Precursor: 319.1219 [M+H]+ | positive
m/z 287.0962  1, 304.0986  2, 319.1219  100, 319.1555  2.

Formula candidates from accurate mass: C15H18N4O2S (-1.3 ppm), C8H21ClFN6O2P (+3.2 ppm), C11H21ClF2N2O4 (-3.7 ppm); 28 CHNOPSFCl formulas within 5 ppm. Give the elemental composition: C15H18N4O2S. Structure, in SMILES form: COc1ccc(NC(C)=O)cc1Nc1nc(SC)ncc1C. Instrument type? Orbitrap ID-X. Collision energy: NCE 20.
